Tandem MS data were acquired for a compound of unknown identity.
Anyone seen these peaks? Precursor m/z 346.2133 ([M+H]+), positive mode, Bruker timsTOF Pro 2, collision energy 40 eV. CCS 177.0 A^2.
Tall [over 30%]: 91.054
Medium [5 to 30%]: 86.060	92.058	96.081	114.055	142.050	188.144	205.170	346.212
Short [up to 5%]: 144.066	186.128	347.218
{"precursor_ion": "C19H28N3O3+", "formula": "C19H27N3O3", "rdbe": "8", "groups": "amide, lactam, tertiary amine, benzene ring, morpholine, pyrrolidine", "smiles": "c1ccccc1CN1CCC(C(C)NC(=O)CN2CCOCC2=O)C1"}
